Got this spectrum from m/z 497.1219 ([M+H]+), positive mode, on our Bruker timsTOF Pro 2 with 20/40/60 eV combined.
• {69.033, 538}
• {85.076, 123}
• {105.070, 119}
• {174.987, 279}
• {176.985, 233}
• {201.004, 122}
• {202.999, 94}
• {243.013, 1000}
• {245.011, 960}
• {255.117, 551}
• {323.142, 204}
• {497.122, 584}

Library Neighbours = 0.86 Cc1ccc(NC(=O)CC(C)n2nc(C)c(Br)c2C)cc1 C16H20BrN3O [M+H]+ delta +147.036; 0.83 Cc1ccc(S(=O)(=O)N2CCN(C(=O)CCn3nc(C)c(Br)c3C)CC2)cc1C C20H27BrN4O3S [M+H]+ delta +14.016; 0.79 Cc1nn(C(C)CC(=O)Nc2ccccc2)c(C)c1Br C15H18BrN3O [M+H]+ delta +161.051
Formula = C21H29BrN4O3S
Fragments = 323.142 C16H23N2O3S+; 243.013 C9H12BrN2O+; 174.987 C5H8BrN2+; 85.076 C4H9N2+; 69.033 C4H5O+
Smiles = Cc1ccc(S(=O)(=O)N2CCN(C(=O)CC(C)n3nc(C)c(Br)c3C)CC2)cc1C
